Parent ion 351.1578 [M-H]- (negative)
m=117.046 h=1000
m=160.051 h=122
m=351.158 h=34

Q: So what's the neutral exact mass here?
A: 352.1648
Q: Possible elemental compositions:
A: C18H20N6O2 (+0.9 ppm), C15H26F6S (-2.5 ppm), C15H30ClN2O3P (-9.0 ppm); 58 CHNOPSFCl formulas within 10 ppm
Q: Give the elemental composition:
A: C18H20N6O2
Q: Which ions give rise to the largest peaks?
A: 160.051 C8H6N3O-; 117.046 C7H5N2-
Q: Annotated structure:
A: CN1C(=O)CCC(NC(=O)c2n[nH]c3ccccc23)C1c1nccn1C
Q: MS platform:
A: Bruker timsTOF Pro 2
Q: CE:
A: 40 eV
Q: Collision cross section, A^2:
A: 188.0
